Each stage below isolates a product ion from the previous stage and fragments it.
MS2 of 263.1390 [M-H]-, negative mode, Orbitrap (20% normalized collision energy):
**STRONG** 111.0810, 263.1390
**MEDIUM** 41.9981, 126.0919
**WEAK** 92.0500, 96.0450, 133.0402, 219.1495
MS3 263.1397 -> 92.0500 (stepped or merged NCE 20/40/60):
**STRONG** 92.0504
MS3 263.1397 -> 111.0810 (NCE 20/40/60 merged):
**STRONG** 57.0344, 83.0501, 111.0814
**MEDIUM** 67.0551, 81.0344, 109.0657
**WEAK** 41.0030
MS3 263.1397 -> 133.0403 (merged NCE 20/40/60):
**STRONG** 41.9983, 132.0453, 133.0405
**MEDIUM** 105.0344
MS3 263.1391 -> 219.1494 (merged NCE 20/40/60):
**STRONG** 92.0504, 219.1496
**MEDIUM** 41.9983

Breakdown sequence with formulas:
C14H19N2O3- -(C8H13NO3)-> C6H6N-
C14H19N2O3- -(C7H8N2O2)-> C7H11O-
C14H19N2O3- -(CO2)-> C13H19N2O-
Question: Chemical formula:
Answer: C14H20N2O3
Question: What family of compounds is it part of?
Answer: Benzenoids > Benzene and substituted derivatives
Question: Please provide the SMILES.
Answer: O=C(CCCCCCC(=O)Nc1ccccc1)NO
Question: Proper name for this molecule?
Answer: Vorinostat
Question: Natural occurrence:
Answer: Humicola fuscoatra
